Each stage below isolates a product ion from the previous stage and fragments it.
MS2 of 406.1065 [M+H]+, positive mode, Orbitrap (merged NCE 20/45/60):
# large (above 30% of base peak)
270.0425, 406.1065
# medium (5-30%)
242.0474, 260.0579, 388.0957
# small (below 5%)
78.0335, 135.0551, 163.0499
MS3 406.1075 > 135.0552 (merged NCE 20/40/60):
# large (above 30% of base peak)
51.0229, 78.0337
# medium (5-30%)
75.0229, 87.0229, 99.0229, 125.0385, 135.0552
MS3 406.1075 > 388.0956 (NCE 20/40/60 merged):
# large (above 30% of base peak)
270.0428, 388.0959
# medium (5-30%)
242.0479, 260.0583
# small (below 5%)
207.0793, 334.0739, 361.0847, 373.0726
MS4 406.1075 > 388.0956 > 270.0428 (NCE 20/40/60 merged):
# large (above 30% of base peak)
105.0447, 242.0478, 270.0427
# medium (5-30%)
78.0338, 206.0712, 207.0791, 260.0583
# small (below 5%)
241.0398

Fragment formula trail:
C21H17ClN5O2+ -(C14H10ClN3O)-> C7H7N2O+
C21H17ClN5O2+ -(H2O)-> C21H15ClN5O+ -(C7H6N2)-> C14H9ClN3O+
Predicted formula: C21H16ClN5O2
Please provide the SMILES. CNC(=O)c1cc(C(=O)c2ccc3nc(Nc4ccc(Cl)cc4)[nH]c3c2)ccn1
What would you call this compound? 4-{2-[(4-CHLOROPHENYL)AMINO]-1H-1,3-BENZODIAZOLE-5-CARBONYL}-N-METHYLPYRIDINE-2-CARBOXAMIDE
